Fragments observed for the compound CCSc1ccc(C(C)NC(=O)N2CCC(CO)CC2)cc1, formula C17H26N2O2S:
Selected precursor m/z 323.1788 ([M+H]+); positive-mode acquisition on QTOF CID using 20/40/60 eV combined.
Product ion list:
m/z 91.0545=4% = C7H7+; 103.0542=7% = C8H7+; 104.0622=8% = C8H8+; 109.0108=6% = C6H5S+; 116.1075=5% = C6H14NO+; 135.0267=18% = C8H7S+; 136.0334=10% = C8H8S+; 137.0420=18% = C8H9S+; 142.0867=18% = C7H12NO2+; 159.1136=8% = C7H15N2O2+; 165.0737=100% = C10H13S+; 185.1282=3% = C9H17N2O2+; 323.1784=3% = C17H27N2O2S+.
